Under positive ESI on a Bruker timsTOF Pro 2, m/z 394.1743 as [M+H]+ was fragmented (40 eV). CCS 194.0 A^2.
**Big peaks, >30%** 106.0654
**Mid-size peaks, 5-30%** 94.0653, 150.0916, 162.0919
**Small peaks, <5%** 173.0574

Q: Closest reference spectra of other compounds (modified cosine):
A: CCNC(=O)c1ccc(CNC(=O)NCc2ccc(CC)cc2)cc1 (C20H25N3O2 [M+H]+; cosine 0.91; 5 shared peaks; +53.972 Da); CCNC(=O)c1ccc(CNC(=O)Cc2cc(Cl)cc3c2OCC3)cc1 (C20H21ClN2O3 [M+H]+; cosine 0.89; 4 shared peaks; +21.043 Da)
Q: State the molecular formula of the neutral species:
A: C20H22F3N3O2
Q: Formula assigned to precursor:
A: C20H23F3N3O2+
Q: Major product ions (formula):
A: 162.0919 C10H12NO+; 150.0916 C9H12NO+; 106.0654 C7H8N+; 94.0653 C6H8N+
Q: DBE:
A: 10
Q: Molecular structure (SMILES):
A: CCNC(=O)c1ccc(CNC(=O)NC(C)c2ccc(C(F)(F)F)cc2)cc1
Q: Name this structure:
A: N-ethyl-4-[({[(1R)-1-[4-(trifluoromethyl)phenyl]ethyl]carbamoyl}amino)methyl]benzamide
